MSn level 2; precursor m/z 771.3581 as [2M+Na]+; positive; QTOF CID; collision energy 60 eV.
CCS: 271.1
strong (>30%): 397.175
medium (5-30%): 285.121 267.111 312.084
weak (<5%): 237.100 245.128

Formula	C20H26N2O5
Groups	ester; amide; alcohol; benzene ring
Smiles	O=C(COC(=O)C1(O)CCCC1)Nc1ccccc1C(=O)NC1CCCC1
